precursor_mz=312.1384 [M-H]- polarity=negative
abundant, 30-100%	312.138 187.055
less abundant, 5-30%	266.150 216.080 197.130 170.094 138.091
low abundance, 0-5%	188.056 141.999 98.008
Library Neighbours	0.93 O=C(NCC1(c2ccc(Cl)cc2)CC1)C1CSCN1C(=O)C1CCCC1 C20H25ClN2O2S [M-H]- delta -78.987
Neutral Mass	313.1460
Formula	C14H23N3O3S
Fragments	266.150 C13H20N3O3-, 216.080 C8H14N3O2S-, 197.130 C10H17N2O2-, 187.055 C7H11N2O2S-, 170.094 C7H12N3O2-, 138.091 C8H12NO-, 98.008 C4H4NS-
Rdbe	5
Smiles	CN(C)C(=O)CNC(=O)C1CSCN1C(=O)C1CCCC1
Name	2-[(3-cyclopentanecarbonyl-1,3-thiazolidin-4-yl)formamido]-N,N-dimethylacetamide
Instrument	Bruker timsTOF Pro 2
Collision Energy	20 eV
Ccs	174.5
